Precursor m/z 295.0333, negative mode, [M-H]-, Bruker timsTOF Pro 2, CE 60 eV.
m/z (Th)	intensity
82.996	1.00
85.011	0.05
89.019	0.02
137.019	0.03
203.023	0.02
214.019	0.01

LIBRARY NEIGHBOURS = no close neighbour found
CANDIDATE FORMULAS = C11H12N4O2S2 (+1.4 ppm), C8H16ClF3N2S2 (+3.5 ppm), C9H12O11 (+8.8 ppm); 69 CHNOPSFCl formulas within 10 ppm
FORMULA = C11H12N4O2S2
GROUPS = lactone; thioether; thiophene
SMILES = CC1CC(Sc2nnnn2Cc2cccs2)C(=O)O1
